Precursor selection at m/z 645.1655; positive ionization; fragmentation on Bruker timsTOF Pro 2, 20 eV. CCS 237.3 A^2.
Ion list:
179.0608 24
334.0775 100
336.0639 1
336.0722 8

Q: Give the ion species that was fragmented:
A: [2M+Na]+
Q: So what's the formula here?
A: C12H17N5OS2
Q: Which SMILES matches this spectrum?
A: CCc1cnc(CN(C)C(=O)Nc2nnc(CC)s2)s1
